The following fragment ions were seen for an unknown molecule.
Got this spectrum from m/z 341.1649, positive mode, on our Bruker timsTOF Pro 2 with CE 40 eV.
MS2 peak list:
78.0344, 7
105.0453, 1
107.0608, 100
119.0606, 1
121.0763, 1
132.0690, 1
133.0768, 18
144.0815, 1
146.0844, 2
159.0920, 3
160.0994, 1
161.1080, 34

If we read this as [M+H]+, the neutral should be 341.1649 - 1.0073 = 340.1576 Da.
47 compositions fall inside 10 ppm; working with C15H24N4O3S (+2.1 ppm; RDBE 6).
Sub-formulas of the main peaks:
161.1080 C10H13N2+, loss of C5H12N2O3S
133.0768 C8H9N2+, loss of C7H16N2O3S
107.0608 C6H7N2+, loss of C9H18N2O3S
78.0344 C5H4N+, loss of C10H21N3O3S
Which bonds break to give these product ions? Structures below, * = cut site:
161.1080 *C1CCN(c2ccccn2)CC1
78.0344 *c1ccccn1
Confirmed: CN(C1CCN(c2ccccn2)CC1)S(=O)(=O)N1CCOCC1 (C15H24N4O3S).
